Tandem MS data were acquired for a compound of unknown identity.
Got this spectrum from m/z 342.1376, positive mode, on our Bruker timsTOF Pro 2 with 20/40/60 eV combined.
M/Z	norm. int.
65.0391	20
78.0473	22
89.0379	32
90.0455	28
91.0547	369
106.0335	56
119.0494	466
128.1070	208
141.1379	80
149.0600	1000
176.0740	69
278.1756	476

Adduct [M+H]+ -> M = 342.1376 - 1.0073 = 341.1303 Da
Note: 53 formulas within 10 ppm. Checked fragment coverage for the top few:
C14H17F2N5O3 +1.1 ppm, 74%
C16H23NO5S +1.8 ppm, 92%
C17H16FN5O2 +4.5 ppm, 74%
C14H20FN5O2S -5.4 ppm, 76%
C15H24N3O2PS -6.9 ppm, 75%
Formula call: C16H23NO5S | +1.8 ppm | RDBE 6
Diagnostic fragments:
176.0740 C7H14NO2S+, loss of C9H10O3
149.0600 C9H9O2+, loss of C7H15NO3S
128.1070 C7H14NO+, loss of C9H10O4S
119.0494 C8H7O+, loss of C8H17NO4S
106.0335 C3H8NOS+, loss of C13H16O4
91.0547 C7H7+, loss of C9H17NO5S; benzyl/tropylium
89.0379 C7H5+, loss of C9H19NO5S
Substructures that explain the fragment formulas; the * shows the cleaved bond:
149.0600 *Cc1cccc(C(=O)OC)c1
128.1070 *N(CC)CC1CCCO1
119.0494 *Cc1cccc(C(*)=O)c1
91.0547 *Cc1cccc(*)c1
Identified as c1(C(=O)OC)cccc(CS(=O)(=O)N(CC)CC2CCCO2)c1 (molecular formula C16H23NO5S).
